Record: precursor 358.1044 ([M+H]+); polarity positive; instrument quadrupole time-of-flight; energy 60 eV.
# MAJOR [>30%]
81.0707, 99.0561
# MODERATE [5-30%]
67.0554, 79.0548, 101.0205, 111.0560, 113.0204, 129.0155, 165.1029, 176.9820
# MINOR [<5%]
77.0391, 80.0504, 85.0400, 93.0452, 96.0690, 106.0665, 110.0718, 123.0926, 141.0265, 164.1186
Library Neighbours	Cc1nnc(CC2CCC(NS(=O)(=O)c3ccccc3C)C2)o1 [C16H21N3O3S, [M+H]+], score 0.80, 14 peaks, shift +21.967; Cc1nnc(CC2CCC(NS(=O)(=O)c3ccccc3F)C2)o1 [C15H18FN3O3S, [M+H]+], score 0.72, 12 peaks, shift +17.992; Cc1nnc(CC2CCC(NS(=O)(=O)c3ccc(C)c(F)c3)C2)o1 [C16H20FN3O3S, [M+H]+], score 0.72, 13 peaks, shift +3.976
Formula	C15H17F2N3O3S
Fragments	113.0204 C6H3F2+; 99.0561 C4H7N2O+; 81.0707 C6H9+
Diagnostic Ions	77.0391 = phenyl
Smiles	Cc1nnc(CC2CCC(NS(=O)(=O)c3ccc(F)cc3F)C2)o1
